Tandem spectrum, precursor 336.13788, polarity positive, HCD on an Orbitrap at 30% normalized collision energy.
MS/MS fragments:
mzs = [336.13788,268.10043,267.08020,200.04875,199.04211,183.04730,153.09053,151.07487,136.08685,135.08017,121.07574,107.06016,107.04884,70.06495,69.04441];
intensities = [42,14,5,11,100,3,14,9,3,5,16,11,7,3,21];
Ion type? [M+H]+
Chemical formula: C16H21N3O3S
Tentative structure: CCOc1ccc(S(=O)(=O)N2CCCC2c2ncc[nH]2)c(C)c1
